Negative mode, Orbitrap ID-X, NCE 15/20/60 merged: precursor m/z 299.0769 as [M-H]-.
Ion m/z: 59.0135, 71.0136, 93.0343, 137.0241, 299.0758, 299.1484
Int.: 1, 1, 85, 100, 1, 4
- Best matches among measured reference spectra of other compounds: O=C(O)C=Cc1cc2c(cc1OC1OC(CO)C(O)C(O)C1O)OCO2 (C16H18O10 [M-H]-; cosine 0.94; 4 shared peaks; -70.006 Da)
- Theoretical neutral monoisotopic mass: 300.0845
- Formula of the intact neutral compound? C13H16O8
- Natural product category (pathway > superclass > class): Shikimates and Phenylpropanoids; Phenolic acids (C6-C1)
- Structure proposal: O=C(O)c1ccc(OC2OC(CO)C(O)C(O)C2O)cc1
- Name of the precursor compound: 4-(beta-D-glucosyloxy)benzoic acid
